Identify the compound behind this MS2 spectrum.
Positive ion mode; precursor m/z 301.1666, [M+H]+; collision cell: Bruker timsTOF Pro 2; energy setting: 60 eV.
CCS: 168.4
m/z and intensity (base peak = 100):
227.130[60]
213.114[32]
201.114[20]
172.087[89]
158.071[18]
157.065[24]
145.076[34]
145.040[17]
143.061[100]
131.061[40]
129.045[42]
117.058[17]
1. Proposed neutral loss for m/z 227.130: C3H6O2
2. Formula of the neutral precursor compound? C16H20N4O2
3. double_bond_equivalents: 9
4. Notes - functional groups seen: carboxylic acid; benzene ring; piperidine; pyrimidine
5. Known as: 1-[4-(dimethylamino)quinazolin-2-yl]piperidine-3-carboxylic acid
6. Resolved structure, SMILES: CN(C)c1nc(N2CCCC(C(=O)O)C2)nc2ccccc12
